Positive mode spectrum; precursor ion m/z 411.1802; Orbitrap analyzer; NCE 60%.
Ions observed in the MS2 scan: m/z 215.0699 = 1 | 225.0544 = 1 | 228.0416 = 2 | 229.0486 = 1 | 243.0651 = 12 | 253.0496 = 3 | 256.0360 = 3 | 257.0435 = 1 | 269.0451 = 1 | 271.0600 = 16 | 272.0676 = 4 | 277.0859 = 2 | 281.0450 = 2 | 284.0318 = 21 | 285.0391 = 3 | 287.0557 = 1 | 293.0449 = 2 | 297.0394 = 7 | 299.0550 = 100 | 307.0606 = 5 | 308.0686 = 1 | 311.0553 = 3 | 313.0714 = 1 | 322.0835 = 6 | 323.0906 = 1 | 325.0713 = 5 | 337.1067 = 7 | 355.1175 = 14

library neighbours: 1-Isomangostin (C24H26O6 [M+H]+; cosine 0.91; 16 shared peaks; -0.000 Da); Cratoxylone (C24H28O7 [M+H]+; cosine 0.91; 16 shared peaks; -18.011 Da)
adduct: [M+H]+
formula: C24H26O6
precursor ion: C24H27O6+
fragments: 355.1175 C20H19O6+, 299.0550 C16H11O6+, 284.0318 C15H8O6+, 271.0600 C15H11O5+, 243.0651 C14H11O4+
neutral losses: C4H8 (butene) to 355.1175
class: Benzopyrans
smiles: COc1c(O)cc2oc3cc4c(c(O)c3c(=O)c2c1CC=C(C)C)CCC(C)(C)O4
name: 3-isomangostin
main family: Clusiaceae
